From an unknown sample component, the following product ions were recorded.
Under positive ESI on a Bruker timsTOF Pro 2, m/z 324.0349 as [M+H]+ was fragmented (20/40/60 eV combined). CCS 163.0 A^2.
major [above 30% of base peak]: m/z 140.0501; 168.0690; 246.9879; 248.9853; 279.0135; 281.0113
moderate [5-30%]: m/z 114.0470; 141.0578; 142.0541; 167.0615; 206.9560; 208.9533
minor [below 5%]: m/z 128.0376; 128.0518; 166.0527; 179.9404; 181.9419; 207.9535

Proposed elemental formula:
C13H14BrN3O2
2D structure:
COC1CC(C(N)=O)N(c2ccc(C#N)cc2Br)C1
